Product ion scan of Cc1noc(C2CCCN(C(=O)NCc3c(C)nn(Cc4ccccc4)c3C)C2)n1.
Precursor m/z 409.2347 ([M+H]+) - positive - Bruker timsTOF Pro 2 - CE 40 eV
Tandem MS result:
(91.055 1.00)
(199.123 0.94)
(187.123 0.23)
(194.093 0.09)
(242.129 0.04)
(109.077 0.03)
